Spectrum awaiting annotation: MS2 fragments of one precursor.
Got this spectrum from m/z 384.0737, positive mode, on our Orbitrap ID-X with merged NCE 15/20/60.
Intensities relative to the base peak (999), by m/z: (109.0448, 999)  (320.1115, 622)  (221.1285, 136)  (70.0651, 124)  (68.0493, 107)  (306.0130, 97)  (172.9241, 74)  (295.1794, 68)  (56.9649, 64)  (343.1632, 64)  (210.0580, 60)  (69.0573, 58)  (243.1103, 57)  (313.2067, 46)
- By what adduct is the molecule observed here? [M+H]+
- Mass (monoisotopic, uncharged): 383.0661
- Peak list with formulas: 109.0448 C7H6F+, 70.0651 C4H8N+, 68.0493 C4H6N+
- Note: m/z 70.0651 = C4H8N+
- Mass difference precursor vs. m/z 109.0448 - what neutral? C10H13NO4S2
- Best-fit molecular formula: C17H18FNO4S2
- Degree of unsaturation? 9
- Substructure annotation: sulfone, sulfonamide, benzene ring, pyrrolidine, aryl fluoride
- Enter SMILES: O=S(=O)(c1ccccc1)C1CCN(S(=O)(=O)Cc2cccc(F)c2)C1
